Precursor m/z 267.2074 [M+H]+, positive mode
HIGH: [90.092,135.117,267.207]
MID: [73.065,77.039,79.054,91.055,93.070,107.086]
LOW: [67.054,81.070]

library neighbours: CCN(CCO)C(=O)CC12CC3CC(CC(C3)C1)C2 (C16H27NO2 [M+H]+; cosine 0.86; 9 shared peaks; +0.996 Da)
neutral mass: 266.1994
formula: C15H26N2O2
precursor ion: C15H27N2O2+
smiles: CC(C)(CO)NC(=O)NC12CC3CC(CC(C3)C1)C2
name: 1-(adamantan-1-yl)-3-(1-hydroxy-2-methylpropan-2-yl)urea
instrument: Bruker timsTOF Pro 2
collision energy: 20/40/60 eV combined
ccs: 166.8
